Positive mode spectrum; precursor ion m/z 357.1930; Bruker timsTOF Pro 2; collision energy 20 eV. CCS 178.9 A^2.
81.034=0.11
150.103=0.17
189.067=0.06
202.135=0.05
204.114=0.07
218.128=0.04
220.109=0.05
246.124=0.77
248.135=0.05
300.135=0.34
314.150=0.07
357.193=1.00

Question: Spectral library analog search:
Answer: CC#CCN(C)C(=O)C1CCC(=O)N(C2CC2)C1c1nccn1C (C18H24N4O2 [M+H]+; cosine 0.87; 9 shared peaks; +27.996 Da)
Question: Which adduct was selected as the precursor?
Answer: [M+H]+
Question: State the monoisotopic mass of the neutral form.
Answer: 356.1848
Question: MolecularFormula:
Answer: C19H24N4O3
Question: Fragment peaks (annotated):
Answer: 314.150 C17H20N3O3+, 300.135 C16H18N3O3+, 246.124 C13H16N3O2+, 150.103 C8H12N3+, 81.034 C5H5O+
Question: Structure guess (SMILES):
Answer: C1CC1N1C(=O)CCC(C(=O)N(C)Cc2ccco2)C1c1nccn1C
